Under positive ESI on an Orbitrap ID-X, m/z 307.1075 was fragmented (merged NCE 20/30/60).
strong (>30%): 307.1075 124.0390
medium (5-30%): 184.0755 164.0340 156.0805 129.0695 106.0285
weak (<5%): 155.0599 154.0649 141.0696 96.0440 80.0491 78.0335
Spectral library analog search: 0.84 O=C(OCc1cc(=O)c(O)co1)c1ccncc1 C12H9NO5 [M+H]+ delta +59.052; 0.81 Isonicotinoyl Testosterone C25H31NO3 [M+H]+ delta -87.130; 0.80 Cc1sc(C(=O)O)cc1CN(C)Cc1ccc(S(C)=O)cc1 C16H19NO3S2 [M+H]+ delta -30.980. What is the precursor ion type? [M+H]+. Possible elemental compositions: C18H14N2O3 (-0.7 ppm), C10H18N4O5S (+1.4 ppm), C11H14N8OS (-3.0 ppm), C13H23ClN2S2 (+3.6 ppm); 25 CHNOPSFCl formulas within 5 ppm. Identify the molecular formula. C18H14N2O3. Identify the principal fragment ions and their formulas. 184.0755 C12H10NO+; 164.0340 C8H6NO3+; 156.0805 C11H10N+; 129.0695 C10H9+; 124.0390 C6H6NO2+; 106.0285 C6H4NO+; 96.0440 C5H6NO+; 78.0335 C5H4N+. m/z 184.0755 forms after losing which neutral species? C6H5NO2. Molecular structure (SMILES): O=C(COC(=O)c1cccnc1)Nc1ccc2ccccc2c1.
